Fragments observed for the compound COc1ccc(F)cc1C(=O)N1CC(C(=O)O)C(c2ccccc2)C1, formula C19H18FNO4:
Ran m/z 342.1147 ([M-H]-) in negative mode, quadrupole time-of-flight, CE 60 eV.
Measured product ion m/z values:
m/z;intensidade;atribuição
95.030;21;C6H4F-
111.024;2;C9H3-
115.055;33;C9H7-
117.070;100;C9H9-
148.076;5;C9H10NO-
CCS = 191.7
